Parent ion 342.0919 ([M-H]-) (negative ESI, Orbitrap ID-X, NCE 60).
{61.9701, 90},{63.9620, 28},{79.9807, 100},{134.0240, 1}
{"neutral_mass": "343.0991", "candidate_formulas": "C17H17N3O3S (+0.3 ppm), C9H19ClFN7O2S (-0.5 ppm), C15H19F2N3S2 (+1.0 ppm), C16H19ClFNO4 (+1.5 ppm), C11H18N7O2PS (+3.3 ppm); 39 CHNOPSFCl formulas within 5 ppm", "formula": "C17H17N3O3S", "fragments": "79.9807 H2NO2S-, 63.9620 O2S-, 61.9701 NOS-", "rdbe": "11", "smiles": "COc1ccc2c(-c3ccc(CNS(N)(=O)=O)cc3)ccnc2c1", "name": "Enpp-1-IN-1"}
